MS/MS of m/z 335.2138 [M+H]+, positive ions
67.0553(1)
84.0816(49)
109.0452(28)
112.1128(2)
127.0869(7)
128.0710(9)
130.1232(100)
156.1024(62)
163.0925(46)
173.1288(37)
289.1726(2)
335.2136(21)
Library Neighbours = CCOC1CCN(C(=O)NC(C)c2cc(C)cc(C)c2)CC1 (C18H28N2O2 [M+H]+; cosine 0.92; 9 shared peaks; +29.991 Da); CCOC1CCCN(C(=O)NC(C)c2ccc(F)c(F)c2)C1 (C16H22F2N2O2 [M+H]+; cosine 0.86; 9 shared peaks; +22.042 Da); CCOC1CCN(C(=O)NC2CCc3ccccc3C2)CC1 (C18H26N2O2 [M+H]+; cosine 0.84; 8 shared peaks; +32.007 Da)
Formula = C19H27FN2O2
Fragments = 173.1288 C8H17N2O2+, 163.0925 C11H12F+, 156.1024 C8H14NO2+, 130.1232 C7H16NO+, 128.0710 C6H10NO2+, 127.0869 C6H11N2O+, 109.0452 C7H6F+, 84.0816 C5H10N+
Smiles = CCOC1CCN(C(=O)NC(c2ccc(F)cc2)C2CCC2)CC1
Instrument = Bruker timsTOF Pro 2
Collision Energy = 20 eV
